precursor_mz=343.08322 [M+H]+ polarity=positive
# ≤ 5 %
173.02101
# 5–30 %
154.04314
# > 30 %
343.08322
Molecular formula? C14H13F3N4OS
Proposed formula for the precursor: C14H14F3N4OS+
Molecular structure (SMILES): Cc1nnc(N2CC(NC(=O)c3ccccc3C(F)(F)F)C2)s1
MS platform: Orbitrap ID-X
Which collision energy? 20% (normalized)
